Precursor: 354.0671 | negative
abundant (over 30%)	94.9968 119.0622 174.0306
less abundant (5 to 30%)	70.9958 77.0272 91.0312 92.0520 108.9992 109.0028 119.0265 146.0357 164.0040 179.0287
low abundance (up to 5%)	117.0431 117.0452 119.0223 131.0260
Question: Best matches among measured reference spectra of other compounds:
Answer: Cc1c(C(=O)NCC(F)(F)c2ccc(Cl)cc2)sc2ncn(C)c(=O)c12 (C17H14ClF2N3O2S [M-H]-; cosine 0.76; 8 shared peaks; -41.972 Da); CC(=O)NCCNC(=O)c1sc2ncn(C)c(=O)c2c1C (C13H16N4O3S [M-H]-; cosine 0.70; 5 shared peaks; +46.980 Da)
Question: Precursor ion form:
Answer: [M-H]-
Question: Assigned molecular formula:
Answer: C16H13N5O3S
Question: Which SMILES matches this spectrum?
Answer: Cc1c(C(=O)Nc2ccc3[nH]c(=O)[nH]c3c2)sc2ncn(C)c(=O)c12
Question: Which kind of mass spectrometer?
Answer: Bruker timsTOF Pro 2
Question: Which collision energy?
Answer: 60 eV
Question: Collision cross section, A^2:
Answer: 186.5
